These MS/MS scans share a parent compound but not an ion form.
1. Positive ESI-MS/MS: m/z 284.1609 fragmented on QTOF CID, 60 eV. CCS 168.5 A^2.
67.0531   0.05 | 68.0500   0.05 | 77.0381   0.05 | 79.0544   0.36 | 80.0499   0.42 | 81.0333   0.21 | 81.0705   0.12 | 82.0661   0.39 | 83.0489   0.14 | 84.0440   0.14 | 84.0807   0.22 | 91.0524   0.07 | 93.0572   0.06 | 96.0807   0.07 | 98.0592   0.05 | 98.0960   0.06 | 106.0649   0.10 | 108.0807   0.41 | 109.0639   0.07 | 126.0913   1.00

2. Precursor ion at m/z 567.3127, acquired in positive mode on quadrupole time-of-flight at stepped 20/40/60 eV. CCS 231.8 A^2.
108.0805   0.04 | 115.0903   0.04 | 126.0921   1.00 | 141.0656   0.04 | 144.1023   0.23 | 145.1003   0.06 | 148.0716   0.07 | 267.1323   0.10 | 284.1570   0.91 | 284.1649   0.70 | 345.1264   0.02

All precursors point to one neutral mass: 283.1536 from 284.1609 as [M+H]+; 283.1527 from 567.3127 as [2M+H]+.
- Based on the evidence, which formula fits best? C13H21N3O4
- Main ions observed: from the [M+H]+ precursor, 126.0913 C7H12NO+, 108.0807 C7H10N+, 82.0661 C5H8N+, 80.0499 C5H6N+, 79.0544 C6H7+
- Identified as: 2-(1-{[(1r,3r)-3-carbamoylcyclobutyl]carbamoyl}piperidin-3-yl)acetic acid
- Identify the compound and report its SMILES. C1C(NC(=O)N2CCCC(CC(=O)O)C2)CC1C(N)=O
